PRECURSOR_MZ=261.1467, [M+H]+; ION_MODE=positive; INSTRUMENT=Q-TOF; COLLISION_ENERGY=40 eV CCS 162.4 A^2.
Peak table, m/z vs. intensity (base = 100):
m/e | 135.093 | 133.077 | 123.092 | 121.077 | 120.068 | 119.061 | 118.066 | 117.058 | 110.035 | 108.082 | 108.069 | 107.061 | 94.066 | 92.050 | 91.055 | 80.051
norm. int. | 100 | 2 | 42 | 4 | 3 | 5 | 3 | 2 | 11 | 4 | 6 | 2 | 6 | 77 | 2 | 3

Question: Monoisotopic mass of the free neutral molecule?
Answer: 260.1386
Question: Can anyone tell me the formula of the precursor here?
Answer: C12H17N6O+
Question: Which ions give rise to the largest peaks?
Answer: 135.093 C8H11N2+, 123.092 C7H11N2+, 110.035 C4H4N3O+, 108.069 C6H8N2+, 92.050 C6H6N+
Question: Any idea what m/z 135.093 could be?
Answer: C8H11N2+
Question: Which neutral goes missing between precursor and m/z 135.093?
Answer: C4H6N4O
Question: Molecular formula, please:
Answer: C12H16N6O
Question: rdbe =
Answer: 8
Question: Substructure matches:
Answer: aniline nitrogen; urea; pyridine; pyrazole
Question: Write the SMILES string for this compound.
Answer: CN(C)c1ncccc1CNC(=O)Nc1cn[nH]c1
